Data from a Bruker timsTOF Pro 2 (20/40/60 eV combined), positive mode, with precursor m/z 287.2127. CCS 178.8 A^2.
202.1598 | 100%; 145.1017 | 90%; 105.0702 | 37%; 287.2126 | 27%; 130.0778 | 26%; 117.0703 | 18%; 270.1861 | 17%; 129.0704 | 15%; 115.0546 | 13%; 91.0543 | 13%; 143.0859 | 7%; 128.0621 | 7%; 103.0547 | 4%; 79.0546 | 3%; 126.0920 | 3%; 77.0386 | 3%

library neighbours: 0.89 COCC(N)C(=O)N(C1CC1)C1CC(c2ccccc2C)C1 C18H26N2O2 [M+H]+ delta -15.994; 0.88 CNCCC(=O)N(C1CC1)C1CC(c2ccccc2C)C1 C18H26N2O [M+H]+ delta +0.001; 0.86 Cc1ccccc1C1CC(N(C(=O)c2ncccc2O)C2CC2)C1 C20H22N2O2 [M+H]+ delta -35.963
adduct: [M+H]+
candidate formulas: C15H27FN2O2 (-0.8 ppm), C16H31O2P (-2.6 ppm), C18H26N2O (+3.2 ppm), C11H23FN8 (+8.6 ppm), C15H30N2OS (-8.6 ppm); 8 CHNOPSFCl formulas within 10 ppm
formula: C18H26N2O
fragments: 270.1861 C18H24NO+, 202.1598 C14H20N+, 145.1017 C11H13+, 130.0778 C10H10+, 129.0704 C10H9+, 117.0703 C9H9+, 115.0546 C9H7+, 105.0702 C8H9+
name: 3-amino-N-cyclopropyl-2-methyl-N-[3-(2-methylphenyl)cyclobutyl]propanamide
smiles: C(=O)(C(C)CN)N(C1CC1)C1CC(c2ccccc2C)C1
